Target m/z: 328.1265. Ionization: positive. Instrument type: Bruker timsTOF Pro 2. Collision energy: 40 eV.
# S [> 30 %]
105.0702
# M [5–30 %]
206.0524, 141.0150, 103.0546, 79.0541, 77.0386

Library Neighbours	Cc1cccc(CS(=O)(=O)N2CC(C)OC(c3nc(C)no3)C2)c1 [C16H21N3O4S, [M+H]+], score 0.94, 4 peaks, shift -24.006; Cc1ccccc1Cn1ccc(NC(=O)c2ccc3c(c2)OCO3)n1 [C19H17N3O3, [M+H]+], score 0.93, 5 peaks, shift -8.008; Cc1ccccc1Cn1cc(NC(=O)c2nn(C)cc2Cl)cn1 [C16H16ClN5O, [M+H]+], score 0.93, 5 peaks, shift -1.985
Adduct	[M+H]+
Neutral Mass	327.1183
Formula	C18H15F2N3O
Diagnostic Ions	77.0386 = phenyl
Smiles	O=C(Nc1ccnn1CCc1ccccc1)c1ccc(F)cc1F
